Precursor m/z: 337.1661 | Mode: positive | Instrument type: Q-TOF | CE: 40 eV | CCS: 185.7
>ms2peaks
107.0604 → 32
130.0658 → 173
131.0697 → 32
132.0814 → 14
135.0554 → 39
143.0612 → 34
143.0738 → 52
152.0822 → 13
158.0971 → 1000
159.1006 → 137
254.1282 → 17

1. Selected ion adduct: [M+H]+
2. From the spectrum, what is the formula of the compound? C19H20N4O2
3. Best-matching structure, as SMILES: c1(CC(=O)Nc2ccc(NC(N)=O)cc2)cn(CC)c2ccccc12
